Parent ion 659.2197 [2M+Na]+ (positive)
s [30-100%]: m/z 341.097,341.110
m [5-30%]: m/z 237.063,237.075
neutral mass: 318.1150
formula: C15H18N4O2S
precursor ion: C30H36N8NaO4S2+
groups: amide, thioether, pyridine
smiles: O=C(CSc1nnc(-c2ccncc2)o1)NC1CCCCC1
instrument: Bruker timsTOF Pro 2
collision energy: 60 eV
ccs: 257.3
